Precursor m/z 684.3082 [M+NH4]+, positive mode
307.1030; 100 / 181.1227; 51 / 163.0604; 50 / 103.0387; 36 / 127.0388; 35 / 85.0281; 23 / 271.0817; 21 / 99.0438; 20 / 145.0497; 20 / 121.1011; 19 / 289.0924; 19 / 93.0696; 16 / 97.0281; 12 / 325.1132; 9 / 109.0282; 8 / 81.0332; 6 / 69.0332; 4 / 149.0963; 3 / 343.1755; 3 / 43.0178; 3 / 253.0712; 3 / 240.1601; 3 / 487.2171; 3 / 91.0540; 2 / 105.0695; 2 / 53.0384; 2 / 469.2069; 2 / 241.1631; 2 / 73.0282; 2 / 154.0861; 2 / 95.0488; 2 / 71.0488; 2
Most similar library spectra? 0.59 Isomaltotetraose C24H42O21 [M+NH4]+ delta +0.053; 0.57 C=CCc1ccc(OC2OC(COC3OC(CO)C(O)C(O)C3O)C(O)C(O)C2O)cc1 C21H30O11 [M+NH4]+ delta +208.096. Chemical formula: C29H46O17. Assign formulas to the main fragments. 307.1030 C12H19O9+; 181.1227 C11H17O2+; 163.0604 C6H11O5+; 127.0388 C6H7O3+; 103.0387 C4H7O3+. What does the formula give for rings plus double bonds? 7. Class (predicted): Lipids and lipid-like molecules / Saccharolipids. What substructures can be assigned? carboxylic acid, ester, alcohol, methoxy, glycoside. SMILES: C(C=C(C)C(=O)OC)CC(C)(C=C)OC1OC(COC(=O)CC(C)(O)CC(=O)O)C(OC2OC(CO)C(O)C(O)C2O)C(O)C1O. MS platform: Orbitrap ID-X. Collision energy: NCE 15/20/60 merged.
